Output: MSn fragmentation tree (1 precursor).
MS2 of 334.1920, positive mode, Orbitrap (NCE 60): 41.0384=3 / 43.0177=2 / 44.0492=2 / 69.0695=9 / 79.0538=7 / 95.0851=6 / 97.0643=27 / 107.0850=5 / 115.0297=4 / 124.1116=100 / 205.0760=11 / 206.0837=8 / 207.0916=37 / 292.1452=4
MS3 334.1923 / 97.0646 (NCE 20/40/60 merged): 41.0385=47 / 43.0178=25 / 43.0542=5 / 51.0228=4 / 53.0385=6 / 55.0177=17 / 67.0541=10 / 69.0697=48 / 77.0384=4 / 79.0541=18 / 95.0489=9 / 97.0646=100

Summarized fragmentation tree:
C18H25FN3O2+, minus C12H16FN3O gives C6H9O+
1. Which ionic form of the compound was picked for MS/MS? [M+H]+
2. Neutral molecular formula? C18H24FN3O2
3. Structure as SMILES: CC1(C)CC1C(=O)N1CC2CCCC2(COc2ncc(F)cn2)C1
